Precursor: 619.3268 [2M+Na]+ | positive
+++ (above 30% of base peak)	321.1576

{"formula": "C18H22N2O2", "fragments": "321.1576 C18H22N2NaO2+", "instrument": "Bruker timsTOF Pro 2", "collision_energy": "40 eV", "ccs": "259.4"}
